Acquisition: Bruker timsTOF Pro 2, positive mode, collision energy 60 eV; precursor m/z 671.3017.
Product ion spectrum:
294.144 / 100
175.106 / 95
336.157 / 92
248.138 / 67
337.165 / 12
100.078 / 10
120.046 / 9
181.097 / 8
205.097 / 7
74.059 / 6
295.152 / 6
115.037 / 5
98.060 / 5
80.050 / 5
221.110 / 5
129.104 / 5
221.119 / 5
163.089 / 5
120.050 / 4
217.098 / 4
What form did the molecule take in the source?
[2M+H]+
Q: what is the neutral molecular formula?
C16H21N3O5
Exercise: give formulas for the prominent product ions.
336.157 C16H22N3O5+, 120.046 C7H6NO+, 100.078 C5H10NO+, 98.060 C5H8NO+, 74.059 C3H8NO+
Which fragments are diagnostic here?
100.078 = methylene-morpholinium
List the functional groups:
carboxylic acid; amide; pyridine; morpholine
Give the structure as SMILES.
c1cncc(CC(=O)N2CCOC(CN(CC(=O)O)C(C)=O)C2)c1
Known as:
2-[N-({4-[2-(pyridin-3-yl)acetyl]morpholin-2-yl}methyl)acetamido]acetic acid
